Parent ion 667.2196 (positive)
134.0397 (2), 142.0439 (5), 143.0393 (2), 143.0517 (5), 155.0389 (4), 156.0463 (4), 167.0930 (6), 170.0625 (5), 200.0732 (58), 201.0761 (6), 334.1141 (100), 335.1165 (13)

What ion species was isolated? [2M+H]+
From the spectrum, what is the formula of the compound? C15H16FN5OS
Which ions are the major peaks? 167.0930 C7H11N4O+; 155.0389 C5H7N4S+
Present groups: nitrile; thioether; benzene ring; morpholine; aryl fluoride
Suggested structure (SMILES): Cn1c(SCc2cc(C#N)ccc2F)nnc1N1CCOCC1
Which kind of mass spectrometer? Bruker timsTOF Pro 2
CE: 60 eV
Collision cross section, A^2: 235.8
